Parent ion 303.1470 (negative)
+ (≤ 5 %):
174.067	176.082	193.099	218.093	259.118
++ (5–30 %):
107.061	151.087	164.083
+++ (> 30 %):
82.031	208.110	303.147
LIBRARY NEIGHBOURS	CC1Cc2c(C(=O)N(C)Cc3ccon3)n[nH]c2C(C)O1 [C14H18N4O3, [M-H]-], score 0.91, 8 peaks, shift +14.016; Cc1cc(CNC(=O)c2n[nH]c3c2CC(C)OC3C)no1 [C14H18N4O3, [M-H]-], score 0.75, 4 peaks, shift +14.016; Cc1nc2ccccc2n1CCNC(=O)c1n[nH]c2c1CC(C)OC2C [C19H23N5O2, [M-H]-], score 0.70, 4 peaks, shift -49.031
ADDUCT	[M-H]-
CANDIDATE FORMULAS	C10H23F3N4OS (-0.6 ppm), C15H20N4O3 (+2.4 ppm), C13H25N2O4P (-3.0 ppm), C14H25ClN2O3 (-3.6 ppm), C11H24F3N2O2P (+5.0 ppm); 20 CHNOPSFCl formulas within 10 ppm
FORMULA	C15H20N4O3
SMILES	Cc1cc(CN(C)C(=O)c2n[nH]c3c2CC(C)OC3C)no1
INSTRUMENT	Bruker timsTOF Pro 2
COLLISION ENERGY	20/40/60 eV combined
CCS	176.7
